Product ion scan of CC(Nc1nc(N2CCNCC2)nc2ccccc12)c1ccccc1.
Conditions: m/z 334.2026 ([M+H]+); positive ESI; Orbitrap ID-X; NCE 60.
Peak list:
ions = [(187.0981, 100), (105.0699, 82), (161.0824, 30), (70.0652, 14), (79.0543, 5), (230.1406, 4), (145.0762, 4), (144.0559, 4), (213.1139, 4), (103.0543, 3), (44.0496, 3), (185.0825, 3), (170.0715, 2)]
